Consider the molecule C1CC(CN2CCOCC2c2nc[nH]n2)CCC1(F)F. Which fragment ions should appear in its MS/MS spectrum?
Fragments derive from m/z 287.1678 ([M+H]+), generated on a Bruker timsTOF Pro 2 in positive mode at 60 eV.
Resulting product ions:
{"mzs": [67.055,70.041,70.066,73.046,77.039,85.046,86.061,91.055,93.071,100.076,111.061,113.077,188.125,218.136],
 "intensities": [4,18,3,21,59,17,65,63,100,24,3,81,2,18]}
